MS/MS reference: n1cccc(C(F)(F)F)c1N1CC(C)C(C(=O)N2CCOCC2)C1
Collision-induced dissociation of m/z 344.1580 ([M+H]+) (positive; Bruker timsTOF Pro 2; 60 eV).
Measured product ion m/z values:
128.032:100 / 237.084:92 (C12H11F2N2O+) / 221.053:70 / 189.083:69 / 146.022:67 (C6H3F3N+) / 169.077:54 (C11H9N2+) / 239.080:38 (C14H11N2O2+) / 197.072:33
CCS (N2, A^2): 172.5
